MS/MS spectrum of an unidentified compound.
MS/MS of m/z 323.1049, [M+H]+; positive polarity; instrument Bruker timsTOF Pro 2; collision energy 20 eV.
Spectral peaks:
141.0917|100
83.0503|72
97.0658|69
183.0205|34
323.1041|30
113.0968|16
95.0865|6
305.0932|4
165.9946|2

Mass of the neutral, [M+H]+ basis: 323.1049 - 1.0073 = 322.0976 Da
Elemental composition C13H17F3N2O2S (+4.2 ppm, RDBE 5), picked from 69 formulas within 10 ppm.
Assigned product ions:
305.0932 C13H16F3N2OS+, loss of water (H2O)
183.0205 C5H6F3N2S+, loss of C8H12O2
141.0917 C8H13O2+, loss of C5H5F3N2S
113.0968 C7H13O+, loss of C6H5F3N2OS
97.0658 C6H9O+, loss of C7H9F3N2OS
95.0865 C7H11+, loss of C6H7F3N2O2S
83.0503 C5H7O+, loss of C8H11F3N2OS
Our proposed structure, CC(C(=O)NCc1nc(C(F)(F)F)cs1)C1CCOCC1, matches the formula C13H17F3N2O2S.
Note: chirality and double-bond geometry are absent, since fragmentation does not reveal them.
